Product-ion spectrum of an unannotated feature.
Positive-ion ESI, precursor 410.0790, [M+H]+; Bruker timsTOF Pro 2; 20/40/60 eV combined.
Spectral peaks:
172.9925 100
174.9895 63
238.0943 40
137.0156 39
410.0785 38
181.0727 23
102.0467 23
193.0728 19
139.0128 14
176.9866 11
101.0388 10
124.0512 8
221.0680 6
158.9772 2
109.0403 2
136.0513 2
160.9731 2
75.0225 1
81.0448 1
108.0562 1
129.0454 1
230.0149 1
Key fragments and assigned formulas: 238.0943 C9H12N5O3+; 172.9925 C8H7Cl2+; 137.0156 C8H6Cl+
What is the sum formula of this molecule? C17H17Cl2N5O3
Propose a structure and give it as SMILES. CC(NC(=O)Cn1cnc2c1c(=O)n(C)c(=O)n2C)c1ccc(Cl)cc1Cl
